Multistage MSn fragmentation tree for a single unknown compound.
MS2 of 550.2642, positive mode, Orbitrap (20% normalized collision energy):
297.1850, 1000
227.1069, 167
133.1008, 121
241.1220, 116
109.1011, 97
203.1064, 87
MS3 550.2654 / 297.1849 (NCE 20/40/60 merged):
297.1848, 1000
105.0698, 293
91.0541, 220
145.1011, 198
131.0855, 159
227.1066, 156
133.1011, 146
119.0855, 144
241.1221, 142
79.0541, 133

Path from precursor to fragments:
C28H40NO10+, minus C8H15NO8 gives C20H25O2+
ADDUCT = [M+NH4]+
FORMULA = C28H36O10
NAME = Dehydroandrographolide succinate
SMILES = C=C1CCC2C(C)(COC(=O)CCC(=O)O)C(OC(=O)CCC(=O)O)CCC2(C)C1C=CC1=CCOC1=O
